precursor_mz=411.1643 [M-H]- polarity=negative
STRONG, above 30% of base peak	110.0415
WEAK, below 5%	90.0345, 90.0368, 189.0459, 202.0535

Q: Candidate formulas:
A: C22H22F2N4O2 (+1.2 ppm), C16H33ClN4O2S2 (-4.3 ppm), C16H24F4N4O4 (-4.3 ppm); 139 CHNOPSFCl formulas within 10 ppm
Q: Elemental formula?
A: C22H22F2N4O2
Q: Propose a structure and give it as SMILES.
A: O=C(CCN1CCCC(c2nc(-c3ccc(F)cc3)no2)C1)Nc1cccc(F)c1
Q: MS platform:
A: Bruker timsTOF Pro 2
Q: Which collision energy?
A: 60 eV
Q: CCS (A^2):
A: 201.7
